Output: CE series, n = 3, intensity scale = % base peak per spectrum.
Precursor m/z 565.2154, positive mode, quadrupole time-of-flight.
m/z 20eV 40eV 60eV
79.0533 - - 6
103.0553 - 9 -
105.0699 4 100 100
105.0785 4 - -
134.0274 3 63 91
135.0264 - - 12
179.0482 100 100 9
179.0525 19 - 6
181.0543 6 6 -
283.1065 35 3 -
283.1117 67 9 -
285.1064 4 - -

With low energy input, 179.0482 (C5H11N2O3S+) is the prominent product ion; with high energy input, 105.0699 (C8H9+) is.
Q: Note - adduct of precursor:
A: [2M+H]+
Q: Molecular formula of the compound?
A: C13H18N2O3S
Q: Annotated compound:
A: 2-(1,1-dioxo-1lambda6,2-thiazolidin-2-yl)-N-(1-phenylethyl)acetamide
Q: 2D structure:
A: CC(NC(=O)CN1CCCS1(=O)=O)c1ccccc1
